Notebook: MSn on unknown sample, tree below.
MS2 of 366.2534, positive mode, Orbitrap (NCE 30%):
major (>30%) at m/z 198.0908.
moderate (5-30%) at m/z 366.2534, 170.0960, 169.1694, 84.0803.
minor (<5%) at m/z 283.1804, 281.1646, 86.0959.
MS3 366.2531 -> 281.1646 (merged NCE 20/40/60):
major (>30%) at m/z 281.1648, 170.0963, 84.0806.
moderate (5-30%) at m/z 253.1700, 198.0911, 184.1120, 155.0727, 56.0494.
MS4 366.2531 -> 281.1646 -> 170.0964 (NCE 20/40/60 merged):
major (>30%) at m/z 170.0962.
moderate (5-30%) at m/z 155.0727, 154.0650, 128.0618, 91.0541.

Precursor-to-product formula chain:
C23H32N3O+ -(C5H11N)-> C18H21N2O+ -(C6H9NO)-> C12H12N+
Question: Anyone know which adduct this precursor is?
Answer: [M+H]+
Question: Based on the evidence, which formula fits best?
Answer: C23H31N3O
Question: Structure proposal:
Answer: C1CC(N2CCCCC2)CCN1C(=O)Cc1cccn1-c1ccc(C)cc1
Question: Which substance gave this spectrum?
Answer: 1-{[1,4'-BIPIPERIDIN]-1'-YL}-2-[1-(4-METHYLPHENYL)-1H-PYRROL-2-YL]ETHAN-1-ONE
